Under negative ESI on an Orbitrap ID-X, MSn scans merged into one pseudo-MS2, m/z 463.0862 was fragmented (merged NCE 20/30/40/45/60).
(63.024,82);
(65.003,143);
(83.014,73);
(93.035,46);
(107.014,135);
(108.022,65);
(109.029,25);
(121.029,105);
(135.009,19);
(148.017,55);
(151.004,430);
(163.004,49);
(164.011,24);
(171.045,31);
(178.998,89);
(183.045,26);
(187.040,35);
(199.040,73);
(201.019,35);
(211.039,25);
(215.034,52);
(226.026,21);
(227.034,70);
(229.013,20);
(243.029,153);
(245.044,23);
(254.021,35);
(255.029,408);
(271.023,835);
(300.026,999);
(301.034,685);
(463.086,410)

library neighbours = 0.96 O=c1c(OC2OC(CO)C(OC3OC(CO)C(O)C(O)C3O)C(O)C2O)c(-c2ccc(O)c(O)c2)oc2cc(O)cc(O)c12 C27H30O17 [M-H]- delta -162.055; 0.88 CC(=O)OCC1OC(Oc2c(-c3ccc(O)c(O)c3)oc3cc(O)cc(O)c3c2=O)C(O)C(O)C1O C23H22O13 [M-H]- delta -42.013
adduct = [M-H]-
neutral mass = 464.0955
formula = C21H20O12
class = Phenylpropanoids and polyketides > Flavonoids > Flavonoid glycosides
np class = Shikimates and Phenylpropanoids / Flavonoids / Flavonols
smiles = O=c1c(OC2OC(CO)C(O)C(O)C2O)c(-c2ccc(O)c(O)c2)oc2cc(O)cc(O)c12
reported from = Hypericum perforatum, Malus pumila, Malus domestica, Crataegus monogyna and 1006 more
